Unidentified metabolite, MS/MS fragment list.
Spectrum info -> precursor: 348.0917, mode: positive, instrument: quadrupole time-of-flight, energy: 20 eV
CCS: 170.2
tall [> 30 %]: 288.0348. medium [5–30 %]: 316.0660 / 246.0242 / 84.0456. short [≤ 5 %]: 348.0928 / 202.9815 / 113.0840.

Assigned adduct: [M+H]+. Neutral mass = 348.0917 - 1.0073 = 347.0844 Da.
Of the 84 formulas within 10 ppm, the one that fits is C14H18FNO6S (+1.5 ppm, RDBE 6).
The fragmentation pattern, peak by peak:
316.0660 C13H15FNO5S+, loss of methanol (CH4O)
288.0348 C11H11FNO5S+, loss of C3H8O
246.0242 C9H9FNO4S+, loss of C5H10O2
84.0456 C4H6NO+, loss of C10H13FO5S
The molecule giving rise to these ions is OC(=O)c1ccc(S(=O)(=O)N2CCOCC2CCOC)cc1F (C14H18FNO6S).
